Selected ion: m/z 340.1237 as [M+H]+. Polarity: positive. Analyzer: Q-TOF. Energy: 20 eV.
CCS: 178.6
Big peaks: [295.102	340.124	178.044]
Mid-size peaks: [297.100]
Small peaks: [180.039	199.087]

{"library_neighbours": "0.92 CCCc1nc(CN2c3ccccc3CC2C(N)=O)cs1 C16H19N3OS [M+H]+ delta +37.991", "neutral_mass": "339.1154", "formula": "C17H17N5OS", "fragments": "295.102 C16H15N4S+; 178.044 C8H8N3S+", "name": "(2S)-1-{[2-(1-methyl-1H-pyrazol-4-yl)-1,3-thiazol-4-yl]methyl}-2,3-dihydro-1H-indole-2-carboxamide", "smiles": "Cn1cc(-c2nc(CN3c4ccccc4CC3C(N)=O)cs2)cn1"}
